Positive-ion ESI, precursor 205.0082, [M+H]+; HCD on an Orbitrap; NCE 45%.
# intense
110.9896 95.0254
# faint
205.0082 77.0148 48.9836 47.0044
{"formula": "C7H9O3PS", "groups": "carboxylic acid; thiophene", "smiles": "CP(C)(=O)c1ccc(C(=O)O)s1"}
